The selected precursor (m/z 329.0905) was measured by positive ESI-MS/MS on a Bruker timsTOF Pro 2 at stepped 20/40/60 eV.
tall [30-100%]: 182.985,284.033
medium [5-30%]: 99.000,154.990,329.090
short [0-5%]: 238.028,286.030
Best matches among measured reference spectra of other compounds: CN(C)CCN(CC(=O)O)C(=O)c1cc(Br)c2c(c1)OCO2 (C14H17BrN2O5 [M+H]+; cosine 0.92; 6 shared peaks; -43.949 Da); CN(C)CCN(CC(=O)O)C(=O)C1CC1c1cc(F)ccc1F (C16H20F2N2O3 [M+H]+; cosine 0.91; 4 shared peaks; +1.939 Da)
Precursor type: [M+H]+
State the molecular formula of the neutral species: C14H17ClN2O5
Fragmentation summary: 284.033 C12H11ClNO5+; 182.985 C8H4ClO3+; 154.990 C7H4ClO2+
Losses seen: C2H7N (dimethylamine or ethylamine) to 284.033
Number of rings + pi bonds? 7
Suggested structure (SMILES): CN(C)CCN(CC(=O)O)C(=O)c1cc(Cl)c2c(c1)OCO2
